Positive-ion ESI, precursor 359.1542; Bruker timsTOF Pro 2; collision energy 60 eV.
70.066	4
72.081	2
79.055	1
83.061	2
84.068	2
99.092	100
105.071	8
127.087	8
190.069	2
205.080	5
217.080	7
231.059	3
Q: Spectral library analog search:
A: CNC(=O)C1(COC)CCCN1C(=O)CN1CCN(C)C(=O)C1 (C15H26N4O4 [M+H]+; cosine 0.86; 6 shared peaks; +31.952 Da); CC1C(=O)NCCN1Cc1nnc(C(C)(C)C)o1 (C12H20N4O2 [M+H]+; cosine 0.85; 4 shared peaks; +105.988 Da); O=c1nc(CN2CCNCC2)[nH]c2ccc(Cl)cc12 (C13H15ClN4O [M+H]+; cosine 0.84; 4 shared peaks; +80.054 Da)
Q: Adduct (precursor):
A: [M+H]+
Q: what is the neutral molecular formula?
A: C18H22N4O2S
Q: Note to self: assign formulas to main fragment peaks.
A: 127.087 C6H11N2O+; 105.071 C8H9+; 99.092 C5H11N2+
Q: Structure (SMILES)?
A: Cc1cccc(Cc2cnc(NC(=O)CN3CCN(C)C(=O)C3)s2)c1
